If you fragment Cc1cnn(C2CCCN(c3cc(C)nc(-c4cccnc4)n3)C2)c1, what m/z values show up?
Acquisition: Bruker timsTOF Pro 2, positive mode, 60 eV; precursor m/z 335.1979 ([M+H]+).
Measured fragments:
ABUNDANT (30-100%): 225.1138 [C13H13N4+]
LESS ABUNDANT (5-30%): 78.0342 [C5H4N+] / 80.0500 [C5H6N+] / 94.0658 [C6H8N+] / 105.0453 [C6H5N2+] / 129.0453 [C8H5N2+] / 170.0717 [C10H8N3+] / 198.1029 [C12H12N3+] / 199.0987 [C11H11N4+] / 211.0987 [C12H11N4+] / 223.0981 [C13H11N4+] / 253.1451 [C15H17N4+]
LOW ABUNDANCE (0-5%): 108.0813 [C7H10N+] / 121.0767 [C7H9N2+] / 172.0876 [C10H10N3+] / 184.0872 [C11H10N3+] / 187.0982 [C10H11N4+] / 224.1062 [C13H12N4+]
Collision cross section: 179.9
